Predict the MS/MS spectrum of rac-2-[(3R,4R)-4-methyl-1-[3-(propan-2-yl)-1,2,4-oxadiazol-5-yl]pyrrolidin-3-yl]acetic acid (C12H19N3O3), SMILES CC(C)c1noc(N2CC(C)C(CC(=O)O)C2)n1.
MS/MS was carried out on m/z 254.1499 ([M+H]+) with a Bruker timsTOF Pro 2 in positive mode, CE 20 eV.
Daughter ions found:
m/z (Th)	I
81.071	8
85.066	9
109.066	8
126.092	22
127.076	6
152.072	15
170.082	46
254.150	100
CCS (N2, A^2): 159.5
